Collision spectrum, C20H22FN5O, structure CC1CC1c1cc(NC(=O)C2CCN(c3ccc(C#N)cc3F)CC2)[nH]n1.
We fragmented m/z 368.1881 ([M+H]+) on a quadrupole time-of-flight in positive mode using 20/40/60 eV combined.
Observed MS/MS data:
**Abundant** 203.0985 231.0935
**Less abundant** 138.1034 147.0360 149.0516 175.0669 213.0827 368.1887
**Low abundance** 92.0501 96.0562 161.0518 187.0668 203.0616 214.1344
